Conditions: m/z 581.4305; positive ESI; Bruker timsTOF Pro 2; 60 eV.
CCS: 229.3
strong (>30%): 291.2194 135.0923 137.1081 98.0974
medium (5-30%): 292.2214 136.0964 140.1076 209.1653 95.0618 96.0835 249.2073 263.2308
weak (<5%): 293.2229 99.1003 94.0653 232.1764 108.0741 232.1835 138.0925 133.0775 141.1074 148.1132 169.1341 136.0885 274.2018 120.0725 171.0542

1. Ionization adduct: [2M+H]+
2. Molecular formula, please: C16H26N4O
3. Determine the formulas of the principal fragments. 291.2194 C16H27N4O+; 209.1653 C12H21N2O+; 140.1076 C8H14NO+; 137.1081 C8H13N2+; 135.0923 C8H11N2+; 98.0974 C6H12N+; 96.0835 C6H10N+; 95.0618 C5H7N2+
4. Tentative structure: CC(=O)N1CCC(CN2CCCC2c2cnn(C)c2)CC1
5. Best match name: 1-(4-{[2-(1-methyl-1H-pyrazol-4-yl)pyrrolidin-1-yl]methyl}piperidin-1-yl)ethan-1-one
